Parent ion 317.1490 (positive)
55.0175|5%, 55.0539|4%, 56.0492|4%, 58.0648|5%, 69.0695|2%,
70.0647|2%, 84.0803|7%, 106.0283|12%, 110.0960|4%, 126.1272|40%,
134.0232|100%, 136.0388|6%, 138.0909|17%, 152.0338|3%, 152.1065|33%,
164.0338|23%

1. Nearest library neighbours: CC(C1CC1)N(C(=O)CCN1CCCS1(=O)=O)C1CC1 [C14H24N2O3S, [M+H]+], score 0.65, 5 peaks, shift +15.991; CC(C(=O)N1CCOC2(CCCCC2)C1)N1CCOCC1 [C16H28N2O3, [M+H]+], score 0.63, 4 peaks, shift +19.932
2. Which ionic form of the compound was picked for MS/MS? [M+H]+
3. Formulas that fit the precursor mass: C11H21N6O3P (+1.4 ppm), C17H20N2O4 (-1.8 ppm), C8H22FN6O4P (-2.2 ppm), C9H22ClFN6O3 (-2.8 ppm), C16H23F2O2P (+4.3 ppm); 22 CHNOPSFCl formulas within 5 ppm
4. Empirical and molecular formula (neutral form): C17H20N2O4
5. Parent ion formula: C17H21N2O4+
6. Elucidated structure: c1cc(N2C(=O)CC(N3CCC(C)CC3)C2=O)cc2c1OCO2
7. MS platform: Orbitrap ID-X
8. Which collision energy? NCE 60
